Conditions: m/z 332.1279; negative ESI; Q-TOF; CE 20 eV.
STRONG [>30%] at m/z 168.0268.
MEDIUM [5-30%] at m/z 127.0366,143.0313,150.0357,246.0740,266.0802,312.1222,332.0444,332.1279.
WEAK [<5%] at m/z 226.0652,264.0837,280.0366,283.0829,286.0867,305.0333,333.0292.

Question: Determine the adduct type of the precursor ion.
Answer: [M-H]-
Question: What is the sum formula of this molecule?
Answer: C16H19F4NO2
Question: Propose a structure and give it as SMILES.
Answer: CCOc1ccccc1C(F)(F)C(=O)NCC1CCC(F)(F)C1
